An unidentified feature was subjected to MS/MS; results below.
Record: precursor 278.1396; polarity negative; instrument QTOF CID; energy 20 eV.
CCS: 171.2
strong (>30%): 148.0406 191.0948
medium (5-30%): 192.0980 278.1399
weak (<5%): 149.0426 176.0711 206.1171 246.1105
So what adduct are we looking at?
[M-H]-
Molecular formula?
C15H21NO4
Please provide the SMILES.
COC(=O)C(C)Oc1cc(NC(=O)CCC)ccc1C
What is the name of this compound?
methyl 2-(5-butanamido-2-methylphenoxy)propanoate
